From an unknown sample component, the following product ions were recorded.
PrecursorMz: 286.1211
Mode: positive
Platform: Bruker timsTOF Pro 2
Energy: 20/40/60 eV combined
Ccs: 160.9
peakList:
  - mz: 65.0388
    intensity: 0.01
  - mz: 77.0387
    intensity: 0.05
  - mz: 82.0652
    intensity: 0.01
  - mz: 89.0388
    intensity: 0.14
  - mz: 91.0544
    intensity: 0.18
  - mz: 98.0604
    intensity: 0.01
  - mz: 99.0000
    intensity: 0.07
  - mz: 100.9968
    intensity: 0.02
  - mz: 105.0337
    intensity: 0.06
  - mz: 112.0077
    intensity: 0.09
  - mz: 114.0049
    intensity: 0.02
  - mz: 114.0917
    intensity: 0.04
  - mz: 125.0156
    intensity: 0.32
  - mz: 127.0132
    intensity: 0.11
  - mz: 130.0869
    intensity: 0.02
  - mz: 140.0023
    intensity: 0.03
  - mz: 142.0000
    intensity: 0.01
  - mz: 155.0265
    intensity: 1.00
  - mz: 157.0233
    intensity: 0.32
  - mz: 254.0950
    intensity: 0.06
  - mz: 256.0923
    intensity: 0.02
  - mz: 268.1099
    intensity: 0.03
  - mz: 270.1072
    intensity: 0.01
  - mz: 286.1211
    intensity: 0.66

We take [M+H]+, so the intact neutral weighs 286.1211 - 1.0073 = 285.1138 Da.
Of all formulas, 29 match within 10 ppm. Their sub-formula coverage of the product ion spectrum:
C9H17F2N3O5 +0.7 ppm, 46%
C14H20ClNO3 +2.3 ppm, 78%
C8H15N9OS +6.3 ppm, 58%
The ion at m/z 130.0869 discriminates the candidates: C14H20ClNO3 gives C6H12NO2+, while C8H15N9OS offers no subformula.
Formula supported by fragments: C14H20ClNO3, +2.3 ppm, RDBE 5.
My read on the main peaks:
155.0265 C8H8ClO+, loss of C6H13NO2
125.0156 C7H6Cl+, loss of C7H15NO3; chlorobenzyl
112.0077 C6H5Cl+, loss of C8H16NO3
91.0544 C7H7+, loss of C7H14ClNO3; benzyl/tropylium
89.0388 C7H5+, loss of C7H16ClNO3
Pieces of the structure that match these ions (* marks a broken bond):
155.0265 *Cc1cc(OC)ccc1Cl
125.0156 *Cc1cc(*)ccc1Cl
112.0077 *c1ccc(Cl)c(*)c1
The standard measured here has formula C14H20ClNO3 and structure COc1ccc(Cl)c(CN2CC(OC)CC2CO)c1.
Remember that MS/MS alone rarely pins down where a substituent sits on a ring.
